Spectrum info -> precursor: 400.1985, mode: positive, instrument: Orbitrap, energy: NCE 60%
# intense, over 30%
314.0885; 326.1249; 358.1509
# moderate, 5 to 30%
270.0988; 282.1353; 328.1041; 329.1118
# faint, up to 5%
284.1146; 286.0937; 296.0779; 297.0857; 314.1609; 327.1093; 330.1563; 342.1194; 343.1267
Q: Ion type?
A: [M+H]+
Q: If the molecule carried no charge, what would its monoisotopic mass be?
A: 399.1907
Q: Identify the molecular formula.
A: C20H25N5O4
Q: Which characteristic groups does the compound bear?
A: carboxylic acid, lactam, methoxy, aniline nitrogen, benzene ring, pyrimidine
Q: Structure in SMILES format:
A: CCC1C(=O)N(C)c2cnc(Nc3ccc(C(=O)O)cc3OC)nc2N1C(C)C
